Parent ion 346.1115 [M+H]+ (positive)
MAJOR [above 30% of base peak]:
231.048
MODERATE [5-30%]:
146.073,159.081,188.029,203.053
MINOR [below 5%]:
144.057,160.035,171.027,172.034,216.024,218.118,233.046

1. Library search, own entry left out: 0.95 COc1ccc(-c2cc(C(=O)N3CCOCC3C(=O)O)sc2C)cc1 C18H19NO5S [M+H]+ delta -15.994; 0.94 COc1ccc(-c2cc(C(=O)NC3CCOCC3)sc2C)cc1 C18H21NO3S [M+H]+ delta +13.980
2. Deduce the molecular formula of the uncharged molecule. C18H19NO4S
3. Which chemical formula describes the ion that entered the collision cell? C18H20NO4S+
4. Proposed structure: COc1ccc(-c2cc(C(=O)N3CCCC3C(=O)O)sc2C)cc1
5. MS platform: Bruker timsTOF Pro 2
6. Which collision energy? 40 eV
7. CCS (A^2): 264.4
